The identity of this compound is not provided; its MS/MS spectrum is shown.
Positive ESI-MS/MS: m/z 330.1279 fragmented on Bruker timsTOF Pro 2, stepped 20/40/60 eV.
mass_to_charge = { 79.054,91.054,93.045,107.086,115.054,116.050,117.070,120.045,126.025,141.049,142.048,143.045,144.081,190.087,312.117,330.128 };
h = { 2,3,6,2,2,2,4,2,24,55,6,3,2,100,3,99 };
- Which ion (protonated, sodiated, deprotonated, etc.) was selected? [M+H]+
- What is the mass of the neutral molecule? 329.1198
- Name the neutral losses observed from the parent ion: H2O (water) to 312.117
- So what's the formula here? C17H19N3O2S
- Note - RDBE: 10
- Functional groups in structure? amide, thioether, pyridine
- Assigned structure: c1(C(=O)Nc2ccc(SC)nc2)cc2c([nH]c1=O)CCCCC2
